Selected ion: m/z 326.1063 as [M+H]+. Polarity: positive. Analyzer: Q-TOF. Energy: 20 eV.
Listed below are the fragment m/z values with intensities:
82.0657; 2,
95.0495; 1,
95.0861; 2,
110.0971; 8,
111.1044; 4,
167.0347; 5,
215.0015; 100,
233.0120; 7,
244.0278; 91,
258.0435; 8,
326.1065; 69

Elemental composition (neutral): C15H19NO5S. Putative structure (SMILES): C=CC1CCN(S(=O)(=O)c2ccc(C(=O)O)cc2OC)CC1.
